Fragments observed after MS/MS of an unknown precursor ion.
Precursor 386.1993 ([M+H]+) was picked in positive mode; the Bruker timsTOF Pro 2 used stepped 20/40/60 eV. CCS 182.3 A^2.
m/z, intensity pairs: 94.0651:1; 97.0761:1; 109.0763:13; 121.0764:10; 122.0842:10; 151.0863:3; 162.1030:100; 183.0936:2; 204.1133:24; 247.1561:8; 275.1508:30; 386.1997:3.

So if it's [M+H]+, the molecule itself is 386.1993 - 1.0073 = 385.1920 Da.
Accurate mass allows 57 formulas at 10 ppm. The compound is C20H24FN5O2 (+1.6 ppm, 11 rings plus double bonds).
Reading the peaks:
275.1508 C14H19N4O2+, loss of C6H6FN
204.1133 C11H14N3O+, loss of C9H11FN2O
162.1030 C9H12N3+, loss of C11H13FN2O2
121.0764 C7H9N2+, loss of C13H16FN3O2
109.0763 C6H9N2+, loss of C14H16FN3O2
Annotated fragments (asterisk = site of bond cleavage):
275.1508 *C(=O)CN(C)C(=O)CCc1c(C)nn(CCC#N)c1C
204.1133 *C(=O)CCc1c(C)nn(CCC#N)c1C
162.1030 *Cc1c(C)nn(CCC#N)c1C
Annotation: Cc1nn(CCC#N)c(C)c1CCC(=O)N(C)CC(=O)Nc1cccc(F)c1, C20H24FN5O2
